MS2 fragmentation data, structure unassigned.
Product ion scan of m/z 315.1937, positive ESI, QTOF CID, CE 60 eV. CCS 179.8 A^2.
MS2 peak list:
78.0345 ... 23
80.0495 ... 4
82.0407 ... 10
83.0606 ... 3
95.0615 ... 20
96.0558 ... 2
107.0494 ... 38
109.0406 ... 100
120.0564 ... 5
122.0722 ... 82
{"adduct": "[M+H]+", "neutral_mass": "314.1855", "formula": "C16H22N6O", "smiles": "Cc1cc(C(=O)NC2(c3nnc[nH]3)CCC2)nn1C(C)C1CC1"}
